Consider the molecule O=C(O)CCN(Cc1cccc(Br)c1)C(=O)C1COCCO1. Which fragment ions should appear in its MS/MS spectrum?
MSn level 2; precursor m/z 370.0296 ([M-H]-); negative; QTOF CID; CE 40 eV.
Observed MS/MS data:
78.9188 100 Br-
211.9715 2 C8H7BrNO-
253.9820 12 C10H9BrNO2-
298.0084 45 C12H13BrNO3-
